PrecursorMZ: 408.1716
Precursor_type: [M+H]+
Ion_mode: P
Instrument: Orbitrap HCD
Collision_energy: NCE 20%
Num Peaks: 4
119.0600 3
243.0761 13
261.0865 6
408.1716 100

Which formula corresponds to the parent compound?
C23H22FN3O3
Unsaturation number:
14
Which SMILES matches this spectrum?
C1CC(C)N(C(=O)c2nn(-c3ccccc3C)c(=O)cc2OC)c2ccc(F)cc21
